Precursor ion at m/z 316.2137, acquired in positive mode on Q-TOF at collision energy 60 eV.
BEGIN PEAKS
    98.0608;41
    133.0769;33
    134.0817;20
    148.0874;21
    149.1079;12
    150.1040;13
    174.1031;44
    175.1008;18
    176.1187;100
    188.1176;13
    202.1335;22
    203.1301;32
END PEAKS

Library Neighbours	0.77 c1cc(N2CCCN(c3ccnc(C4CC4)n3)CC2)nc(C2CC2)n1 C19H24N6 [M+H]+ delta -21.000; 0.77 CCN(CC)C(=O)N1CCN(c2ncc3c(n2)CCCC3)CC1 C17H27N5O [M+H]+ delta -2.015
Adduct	[M+H]+
Candidate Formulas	C17H25N5O (+1.6 ppm), C17H33NS2 (+3.1 ppm), C16H30ClN3O (-4.2 ppm), C12H25F4N5 (+5.8 ppm), C14H29N5OS (-9.1 ppm); 10 CHNOPSFCl formulas within 10 ppm
Formula	C17H25N5O
Precursor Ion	C17H26N5O+
Fragments	176.1187 C10H14N3+; 174.1031 C10H12N3+; 98.0608 C5H8NO+
Smiles	O=C(N1CCCC1)N1CCN(c2ncc3c(n2)CCCC3)CC1
